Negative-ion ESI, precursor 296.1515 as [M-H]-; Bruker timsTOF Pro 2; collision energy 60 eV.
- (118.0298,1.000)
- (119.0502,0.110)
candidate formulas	C16H19N5O (-0.6 ppm), C9H24N5O4P (+7.4 ppm), C8H20FN7O4 (+9.1 ppm); 18 CHNOPSFCl formulas within 10 ppm
formula	C16H19N5O
fragments	119.0502 C8H7O-; 118.0298 C7H4NO-
name	4-{2-[2-(4H-1,2,4-triazol-3-yl)piperidin-1-yl]ethoxy}benzonitrile
smiles	N#Cc1ccc(OCCN2CCCCC2c2nnc[nH]2)cc1
